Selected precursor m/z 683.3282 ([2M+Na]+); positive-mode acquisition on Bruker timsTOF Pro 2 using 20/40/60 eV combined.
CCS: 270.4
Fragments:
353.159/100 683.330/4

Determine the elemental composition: C17H22N4O3.
